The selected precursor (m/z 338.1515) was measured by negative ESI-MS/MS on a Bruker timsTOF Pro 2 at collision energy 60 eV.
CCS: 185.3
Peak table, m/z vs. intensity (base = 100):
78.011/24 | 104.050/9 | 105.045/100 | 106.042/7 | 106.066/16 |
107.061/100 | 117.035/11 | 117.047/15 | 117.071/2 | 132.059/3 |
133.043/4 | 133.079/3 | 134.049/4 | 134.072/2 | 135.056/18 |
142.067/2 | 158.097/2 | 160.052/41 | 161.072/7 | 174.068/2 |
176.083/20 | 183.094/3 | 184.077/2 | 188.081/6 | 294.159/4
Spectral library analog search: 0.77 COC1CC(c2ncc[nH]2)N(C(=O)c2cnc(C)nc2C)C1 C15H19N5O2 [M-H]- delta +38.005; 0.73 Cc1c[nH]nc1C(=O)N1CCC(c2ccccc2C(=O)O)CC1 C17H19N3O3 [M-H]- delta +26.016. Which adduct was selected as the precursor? [M-H]-. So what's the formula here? C19H21N3O3. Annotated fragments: 160.052 C8H6N3O-, 107.061 C6H7N2-, 105.045 C6H5N2-. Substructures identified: carboxylic acid; amide; benzene ring; piperidine; pyrazole. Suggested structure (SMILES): O=C(O)c1ccccc1C1CCN(C(=O)c2n[nH]c3c2CCC3)CC1.
